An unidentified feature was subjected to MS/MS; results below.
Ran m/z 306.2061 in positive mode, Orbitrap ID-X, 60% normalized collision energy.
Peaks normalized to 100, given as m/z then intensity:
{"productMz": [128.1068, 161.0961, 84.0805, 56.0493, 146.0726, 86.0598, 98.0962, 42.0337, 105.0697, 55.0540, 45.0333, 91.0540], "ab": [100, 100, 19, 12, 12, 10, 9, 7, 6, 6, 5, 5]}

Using [M+H]+, the arithmetic 306.2061 - 1.0073 gives 305.1988 Da for M.
Q: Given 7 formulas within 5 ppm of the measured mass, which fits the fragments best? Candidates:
C18H27NO3 -0.9 ppm, 100%
C13H28ClN5O +1.9 ppm, 62%
C12H28N5O2P +2.5 ppm, 62%
C11H27N7OS -3.1 ppm, 58%
C11H24FN7O2 +4.2 ppm, 62%
The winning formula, C18H27NO3, shows a -0.9 ppm deviation and RDBE 6.
Consistent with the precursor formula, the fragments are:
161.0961 C11H13O+, loss of C7H15NO2
146.0726 C10H10O+, loss of C8H18NO2
128.1068 C7H14NO+, loss of C11H14O2
98.0962 C6H12N+, loss of C12H16O3
86.0598 C4H8NO+, loss of C14H20O2
84.0805 C5H10N+, loss of C13H18O3
56.0493 C3H6N+, loss of C15H22O3
Substructure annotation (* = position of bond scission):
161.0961 *C(=O)c1ccc(C(C)(C)C)cc1
128.1068 *C(C)CN1CCOCC1
86.0598 *N1CCOCC1
This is 1-(morpholin-4-yl)propan-2-yl 4-tert-butylbenzoate (C18H27NO3): CC(CN1CCOCC1)OC(=O)c1ccc(C(C)(C)C)cc1
